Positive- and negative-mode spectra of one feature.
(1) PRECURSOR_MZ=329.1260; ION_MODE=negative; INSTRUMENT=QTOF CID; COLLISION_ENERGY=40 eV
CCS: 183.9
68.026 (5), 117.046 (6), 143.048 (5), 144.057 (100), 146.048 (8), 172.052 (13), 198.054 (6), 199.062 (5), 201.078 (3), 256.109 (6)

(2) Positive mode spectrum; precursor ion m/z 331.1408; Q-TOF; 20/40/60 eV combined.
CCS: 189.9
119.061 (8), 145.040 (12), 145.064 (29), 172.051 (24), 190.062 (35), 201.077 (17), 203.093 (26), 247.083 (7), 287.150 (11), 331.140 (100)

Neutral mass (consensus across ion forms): 330.1333 from 329.1260 as [M-H]-; 330.1335 from 331.1408 as [M+H]+
formula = C16H18N4O4
fragments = from the [M-H]- precursor, 256.109 C14H14N3O2-, 199.062 C10H7N4O-, 198.054 C12H8NO2-, 172.052 C9H6N3O-, 144.057 C8H6N3-
smiles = O=C(O)CN(C(=O)c1ccc(-n2cncn2)cc1)C1CCOCC1
name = 2-[N-(oxan-4-yl)-1-[4-(1H-1,2,4-triazol-1-yl)phenyl]formamido]acetic acid
